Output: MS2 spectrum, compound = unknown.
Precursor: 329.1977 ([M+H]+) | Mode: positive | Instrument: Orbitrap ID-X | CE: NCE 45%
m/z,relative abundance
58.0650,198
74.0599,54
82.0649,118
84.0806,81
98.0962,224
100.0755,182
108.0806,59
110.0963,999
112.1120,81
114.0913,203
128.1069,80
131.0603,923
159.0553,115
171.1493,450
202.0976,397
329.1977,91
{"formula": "C18H24N4O2", "smiles": "CCN1CCC2OCCN(C(=O)Cc3ccc4cn[nH]c4c3)C2C1"}
